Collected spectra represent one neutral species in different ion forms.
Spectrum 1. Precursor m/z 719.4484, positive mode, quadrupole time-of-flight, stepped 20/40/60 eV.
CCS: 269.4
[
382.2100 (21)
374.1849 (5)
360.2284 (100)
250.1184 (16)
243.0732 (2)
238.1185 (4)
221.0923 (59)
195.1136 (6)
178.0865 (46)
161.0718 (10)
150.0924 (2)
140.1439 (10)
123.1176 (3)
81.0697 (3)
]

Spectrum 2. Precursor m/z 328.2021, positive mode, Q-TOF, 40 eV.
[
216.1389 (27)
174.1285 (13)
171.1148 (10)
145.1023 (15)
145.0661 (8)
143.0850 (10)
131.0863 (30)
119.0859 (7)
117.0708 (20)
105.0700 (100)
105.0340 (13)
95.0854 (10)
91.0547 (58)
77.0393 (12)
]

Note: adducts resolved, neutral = 359.2206 from 719.4484 as [2M+H]+, 359.2210 from 328.2021 as [M+H-CH3OH]+.
1. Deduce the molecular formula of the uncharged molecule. C20H29N3O3
2. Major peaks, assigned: from the [M+H-CH3OH]+ precursor, 105.0700 C8H9+, 105.0340 C7H5O+, 95.0854 C7H11+, 91.0547 C7H7+, 77.0393 C6H5+
3. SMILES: COCC(=O)Nc1cccc(CNC(=O)N2CC3CCCCCCC32)c1
